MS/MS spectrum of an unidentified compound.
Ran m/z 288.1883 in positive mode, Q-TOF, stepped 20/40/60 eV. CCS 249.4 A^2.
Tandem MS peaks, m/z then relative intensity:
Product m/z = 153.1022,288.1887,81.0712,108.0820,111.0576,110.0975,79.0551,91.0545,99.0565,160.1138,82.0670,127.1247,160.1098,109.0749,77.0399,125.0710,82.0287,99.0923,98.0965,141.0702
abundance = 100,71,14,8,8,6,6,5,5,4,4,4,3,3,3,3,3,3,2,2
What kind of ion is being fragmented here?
[M+H]+
Identify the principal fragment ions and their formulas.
153.1022 C8H13N2O+; 110.0975 C7H12N+; 99.0565 C4H7N2O+; 91.0545 C7H7+; 81.0712 C6H9+
What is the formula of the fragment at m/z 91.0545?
C7H7+
Neutral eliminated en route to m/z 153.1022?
C6H11F2N
Anyone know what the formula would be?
C14H23F2N3O
Report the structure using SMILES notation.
O=C(NC1CCC(F)(F)CC1)N1C2CCNCC1CC2
